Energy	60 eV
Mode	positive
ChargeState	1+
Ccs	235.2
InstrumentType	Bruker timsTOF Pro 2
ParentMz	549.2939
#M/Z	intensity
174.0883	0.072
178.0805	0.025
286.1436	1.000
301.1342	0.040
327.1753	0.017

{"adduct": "[2M+Na]+", "formula": "C15H21NO3", "fragments": "174.0883 C9H13NNaO+", "groups": "amide, alcohol, piperidine, furan", "smiles": "O=C(CC1(O)CCC1)N1CCCCC1c1ccco1"}
